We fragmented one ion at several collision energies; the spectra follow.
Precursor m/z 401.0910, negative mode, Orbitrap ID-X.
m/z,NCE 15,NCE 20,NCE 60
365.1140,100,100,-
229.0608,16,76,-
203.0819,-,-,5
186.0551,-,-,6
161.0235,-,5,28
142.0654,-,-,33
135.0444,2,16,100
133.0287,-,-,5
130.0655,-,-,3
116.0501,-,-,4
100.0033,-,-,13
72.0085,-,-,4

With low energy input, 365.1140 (C20H17N2O5-) is the prominent product ion; with high energy input, 135.0444 (C8H7O2-) is.
adduct	[M+Cl]-
fragments	365.1140 C20H17N2O5-; 229.0608 C12H9N2O3-; 161.0235 C9H5O3-; 142.0654 C10H8N-; 135.0444 C8H7O2-; 100.0033 C3H2NO3-
formula	C20H18N2O5
name	N-Caffeoyltryptophan
smiles	O=C(C=Cc1ccc(O)c(O)c1)NC(Cc1c[nH]c2ccccc12)C(=O)O
